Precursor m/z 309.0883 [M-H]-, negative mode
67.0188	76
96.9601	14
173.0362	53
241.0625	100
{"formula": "C17H14N2O4", "fragments": "241.0625 C13H9N2O3-; 173.0362 C9H5N2O2-; 67.0188 C4H3O-", "smiles": "Cc1ccc(NC(=O)c2ccco2)cc1NC(=O)c1ccco1", "name": "N-[5-(2-furoylamino)-2-methylphenyl]-2-furamide", "instrument": "Orbitrap ID-X", "collision_energy": "NCE 45%"}
